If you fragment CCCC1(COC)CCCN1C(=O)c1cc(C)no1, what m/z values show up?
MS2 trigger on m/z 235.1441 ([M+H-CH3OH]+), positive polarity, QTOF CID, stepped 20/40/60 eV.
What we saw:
abundant, over 30%	235.145 [C13H19N2O2+]; 110.024 [C5H4NO2+]; 109.102 [C8H13+]; 82.030 [C4H4NO+]
less abundant, 5 to 30%	194.118; 179.083 [C9H11N2O2+]; 139.049 [C6H7N2O2+]; 127.050 [C5H7N2O2+]; 126.128 [C8H16N+]; 107.086 [C8H11+]; 97.087; 81.071 [C6H9+]; 79.055 [C6H7+]; 77.038
low abundance, up to 5%	67.056 [C5H7+]
Collision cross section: 152.3
